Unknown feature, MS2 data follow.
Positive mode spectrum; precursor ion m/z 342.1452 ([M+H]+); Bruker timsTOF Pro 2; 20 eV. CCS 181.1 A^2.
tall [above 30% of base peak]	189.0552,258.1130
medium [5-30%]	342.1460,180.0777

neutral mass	341.1376
precursor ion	C18H20N3O4+
fragments	258.1130 C15H16NO3+, 189.0552 C11H9O3+, 180.0777 C8H10N3O2+
formula	C18H19N3O4
rdbe	11
groups	amide; methoxy; benzene ring; pyrrolidine; furan
smiles	COc1ccc2oc(C(=O)N3CCCC3c3nc(C)no3)c(C)c2c1
